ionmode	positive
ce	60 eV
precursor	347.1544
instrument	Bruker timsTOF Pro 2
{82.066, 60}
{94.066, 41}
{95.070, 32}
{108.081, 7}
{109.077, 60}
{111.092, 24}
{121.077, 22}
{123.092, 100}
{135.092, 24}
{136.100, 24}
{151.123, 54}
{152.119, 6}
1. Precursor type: [M+H]+
2. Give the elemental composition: C17H22N4O2S
3. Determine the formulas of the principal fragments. 151.123 C9H15N2+, 135.092 C8H11N2+, 123.092 C7H11N2+, 109.077 C6H9N2+, 94.066 C6H8N+
4. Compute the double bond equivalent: 9
5. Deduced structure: Cc1ccc(C#N)cc1S(=O)(=O)NC(C)Cc1c(C)nn(C)c1C
